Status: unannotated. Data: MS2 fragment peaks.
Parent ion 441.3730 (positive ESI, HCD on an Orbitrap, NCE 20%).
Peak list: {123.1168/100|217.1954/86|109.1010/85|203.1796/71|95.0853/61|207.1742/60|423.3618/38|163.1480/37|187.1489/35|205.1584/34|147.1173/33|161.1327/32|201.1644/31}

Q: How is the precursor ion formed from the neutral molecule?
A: [M+H-2H2O]+
Q: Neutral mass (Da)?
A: 476.3866
Q: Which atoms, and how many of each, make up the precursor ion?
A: C30H49O2+
Q: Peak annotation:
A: 217.1954 C16H25+; 123.1168 C9H15+; 109.1010 C8H13+
Q: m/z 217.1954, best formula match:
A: C16H25+
Q: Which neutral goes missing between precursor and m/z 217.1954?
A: C14H24O2
Q: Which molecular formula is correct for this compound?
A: C30H52O4
Q: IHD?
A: 5
Q: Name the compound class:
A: Prenol lipids / Triterpenoids
Q: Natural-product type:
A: Terpenoids > Triterpenoids > Dammarane and Protostane triterpenoids
Q: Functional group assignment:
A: alcohol; steroid-type tetracycle; prenyl
Q: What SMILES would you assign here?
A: CC(C)=CCCC(C)(O)C1CCC2(C)C1C(O)CC1C3(C)CCC(O)C(C)(C)C3C(O)CC12C
Q: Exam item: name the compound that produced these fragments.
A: Protopanaxatriol
